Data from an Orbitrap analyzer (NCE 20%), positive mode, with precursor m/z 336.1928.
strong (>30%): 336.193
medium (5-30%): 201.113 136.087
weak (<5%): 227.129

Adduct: [M+H]+
Formula: C18H21N7
Fragments: 201.113 C11H13N4+, 136.087 C7H10N3+
Smiles: c1cnc(N2CCN(c3nccc(C)n3)CC2)c2cc(C3CC3)nn12
